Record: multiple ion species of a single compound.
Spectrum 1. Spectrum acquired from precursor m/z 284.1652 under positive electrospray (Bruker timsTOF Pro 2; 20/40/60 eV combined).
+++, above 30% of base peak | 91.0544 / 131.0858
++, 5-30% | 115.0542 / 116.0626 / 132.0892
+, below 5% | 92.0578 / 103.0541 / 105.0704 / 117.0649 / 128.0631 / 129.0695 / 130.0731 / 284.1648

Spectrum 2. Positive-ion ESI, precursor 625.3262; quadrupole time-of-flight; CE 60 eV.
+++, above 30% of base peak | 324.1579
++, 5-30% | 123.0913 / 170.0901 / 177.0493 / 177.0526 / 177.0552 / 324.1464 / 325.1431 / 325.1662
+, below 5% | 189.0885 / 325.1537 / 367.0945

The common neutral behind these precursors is 301.1685 from 284.1652 as [M+H-H2O]+; 301.1685 from 625.3262 as [2M+Na]+.
Formula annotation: C18H23NO3
MS2 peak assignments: from the [2M+Na]+ precursor, 324.1579 C18H23NNaO3+; 177.0526 C8H10NaO3+
Can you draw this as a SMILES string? c1cc(C2CC2)ccc1CNC(=O)C1CCCC(C(=O)O)C1
